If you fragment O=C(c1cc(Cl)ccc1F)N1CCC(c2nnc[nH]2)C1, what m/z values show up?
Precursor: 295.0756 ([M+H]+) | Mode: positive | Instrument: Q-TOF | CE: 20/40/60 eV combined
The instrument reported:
- dominant [over 30%]: 128.9909 [C6H3ClF+]; 156.9868 [C7H3ClFO+]; 295.0759 [C13H13ClFN4O+]
- intermediate [5 to 30%]: 108.9844 [C6H2Cl+]
- minor [up to 5%]: 137.0830
Collision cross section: 164.7
